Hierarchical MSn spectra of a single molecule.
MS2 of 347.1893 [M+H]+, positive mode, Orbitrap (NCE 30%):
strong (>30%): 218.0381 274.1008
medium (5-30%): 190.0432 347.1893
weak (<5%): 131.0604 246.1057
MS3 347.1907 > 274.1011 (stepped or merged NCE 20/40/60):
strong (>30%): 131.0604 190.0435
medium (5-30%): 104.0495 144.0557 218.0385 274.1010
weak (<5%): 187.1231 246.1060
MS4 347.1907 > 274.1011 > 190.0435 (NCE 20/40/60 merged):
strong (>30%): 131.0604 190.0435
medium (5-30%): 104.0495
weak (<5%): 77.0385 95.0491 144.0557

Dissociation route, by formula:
C18H27N4OS+ -(C4H11N)-> C14H16N3OS+ -(C5H8O)-> C9H8N3S+
Formula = C18H26N4OS
Smiles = CCCCNc1nc(SCC(=O)NC(C)CC)nc2ccccc12
